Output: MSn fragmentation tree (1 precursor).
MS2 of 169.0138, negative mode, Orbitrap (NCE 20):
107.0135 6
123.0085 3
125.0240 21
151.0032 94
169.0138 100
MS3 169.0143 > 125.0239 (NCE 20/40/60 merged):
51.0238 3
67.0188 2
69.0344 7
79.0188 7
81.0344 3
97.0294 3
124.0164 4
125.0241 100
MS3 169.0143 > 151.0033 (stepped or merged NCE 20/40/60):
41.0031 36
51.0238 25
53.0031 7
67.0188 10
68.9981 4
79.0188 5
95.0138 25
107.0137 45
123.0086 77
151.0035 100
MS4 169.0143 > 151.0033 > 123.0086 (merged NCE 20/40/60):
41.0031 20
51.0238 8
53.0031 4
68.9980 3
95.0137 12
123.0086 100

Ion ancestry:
C7H5O5- -(CO2)-> C6H5O3-
C7H5O5- -(H2O)-> C7H3O4- -(CO)-> C6H3O3-
ADDUCT: [M-H]-
FORMULA: C7H6O5
CLASS: Benzoic acids and derivatives
SMILES: O=C(O)c1ccc(O)c(O)c1O
NAME: 2,3,4-TRIHYDROXYBENZOIC ACID
